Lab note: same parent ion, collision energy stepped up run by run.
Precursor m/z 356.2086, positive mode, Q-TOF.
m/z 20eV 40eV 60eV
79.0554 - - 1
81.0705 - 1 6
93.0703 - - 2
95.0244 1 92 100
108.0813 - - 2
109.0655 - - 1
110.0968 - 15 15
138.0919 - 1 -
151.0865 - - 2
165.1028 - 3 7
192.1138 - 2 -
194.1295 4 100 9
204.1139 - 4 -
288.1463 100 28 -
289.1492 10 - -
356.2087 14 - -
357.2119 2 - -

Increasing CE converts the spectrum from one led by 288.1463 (C14H18N5O2+) to one led by 95.0244 (C4H3N2O+).
ADDUCT	[M+H]+
FORMULA	C19H25N5O2
SMILES	Cc1noc(C23CCCC2CN(C(=O)c2ccnn2C2CCCC2)C3)n1
